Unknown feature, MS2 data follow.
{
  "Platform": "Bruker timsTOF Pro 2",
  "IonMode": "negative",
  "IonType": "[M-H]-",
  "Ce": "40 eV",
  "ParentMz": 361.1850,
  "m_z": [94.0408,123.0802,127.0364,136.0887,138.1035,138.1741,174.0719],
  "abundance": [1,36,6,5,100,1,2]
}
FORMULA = C19H24F2N4O
SMILES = c1(F)ccc(F)cc1C1CCCN(C(=O)Nc2cc(CCC)nn2C)C1
NAME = 3-(2,5-difluorophenyl)-N-(1-methyl-3-propyl-1H-pyrazol-5-yl)piperidine-1-carboxamide
